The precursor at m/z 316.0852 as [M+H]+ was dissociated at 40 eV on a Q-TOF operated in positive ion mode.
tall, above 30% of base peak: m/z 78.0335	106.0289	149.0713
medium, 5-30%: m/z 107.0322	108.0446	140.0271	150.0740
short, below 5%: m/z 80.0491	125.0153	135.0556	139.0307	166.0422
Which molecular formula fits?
C16H14ClN3O2
Peak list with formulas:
166.0422 C9H9ClN+, 149.0713 C8H9N2O+, 140.0271 C7H7ClN+, 135.0556 C7H7N2O+, 125.0153 C7H6Cl+, 108.0446 C6H6NO+, 106.0289 C6H4NO+, 78.0335 C5H4N+
Deduced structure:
O=C1NCCN(C(=O)c2cccnc2)C1c1ccccc1Cl
What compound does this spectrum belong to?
3-(2-chlorophenyl)-4-(pyridine-3-carbonyl)piperazin-2-one
